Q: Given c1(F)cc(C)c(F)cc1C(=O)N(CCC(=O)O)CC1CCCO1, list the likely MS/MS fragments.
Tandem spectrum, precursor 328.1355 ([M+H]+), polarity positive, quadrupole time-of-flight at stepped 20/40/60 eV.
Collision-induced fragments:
155.0319 <1.00>,
328.1357 <0.47>,
127.0365 <0.28>,
268.1153 <0.18>,
310.1260 <0.08>,
114.0923 <0.04>,
226.0686 <0.04>,
101.0205 <0.04>,
107.0300 <0.03>
